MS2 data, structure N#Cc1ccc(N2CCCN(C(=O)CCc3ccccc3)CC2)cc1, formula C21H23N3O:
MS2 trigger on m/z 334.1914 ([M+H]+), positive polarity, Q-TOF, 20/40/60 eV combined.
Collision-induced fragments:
77.0388;6 (C6H5+)
79.0546;6 (C6H7+)
91.0545;16 (C7H7+)
103.0545;6 (C8H7+)
104.0517;2 (C7H6N+)
105.0702;64 (C8H9+)
131.0609;11 (C8H7N2+)
133.0648;3 (C9H9O+)
143.0606;2 (C9H7N2+)
145.0765;15 (C9H9N2+)
159.0919;10 (C10H11N2+)
163.0560;2
174.1033;8 (C10H12N3+)
190.1234;5 (C12H16NO+)
202.1345;100 (C12H16N3+)
334.1921;36 (C21H24N3O+)
Collision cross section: 177.6
